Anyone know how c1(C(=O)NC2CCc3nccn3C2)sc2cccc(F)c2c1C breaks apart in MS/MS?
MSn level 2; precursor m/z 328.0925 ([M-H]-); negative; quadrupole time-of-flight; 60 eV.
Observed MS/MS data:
strong (>30%): 165.0184 [C9H6FS-] 164.0106 [C9H5FS-] 145.0117 [C9H5S-] 119.0303
medium (5-30%): 133.0459 70.9957 99.0239 144.0037
weak (<5%): 101.0394
